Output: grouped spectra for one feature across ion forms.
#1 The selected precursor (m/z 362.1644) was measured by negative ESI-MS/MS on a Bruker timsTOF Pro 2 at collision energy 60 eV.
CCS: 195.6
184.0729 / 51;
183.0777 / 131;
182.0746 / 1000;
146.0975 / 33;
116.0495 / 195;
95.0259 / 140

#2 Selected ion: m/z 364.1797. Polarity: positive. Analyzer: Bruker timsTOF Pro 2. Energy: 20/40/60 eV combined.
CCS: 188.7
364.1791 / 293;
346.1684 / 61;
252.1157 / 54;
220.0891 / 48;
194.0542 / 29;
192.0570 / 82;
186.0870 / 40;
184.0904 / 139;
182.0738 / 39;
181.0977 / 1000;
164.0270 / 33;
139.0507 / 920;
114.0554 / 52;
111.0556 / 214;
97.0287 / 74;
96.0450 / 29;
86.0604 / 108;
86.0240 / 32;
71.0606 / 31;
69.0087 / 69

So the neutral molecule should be 363.1717 from 362.1644 as [M-H]-; 363.1724 from 364.1797 as [M+H]+.
{"formula": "C19H26ClN3O2", "fragments": "from the [M+H]+ precursor, 184.0904 C10H15ClN+; 181.0977 C9H13N2O2+; 139.0507 C6H7N2O2+; 111.0556 C5H7N2O+; 86.0604 C4H8NO+", "smiles": "CCc1ccc(Cl)c(CC)c1NC(=O)CCCc1nc(C(C)C)no1"}
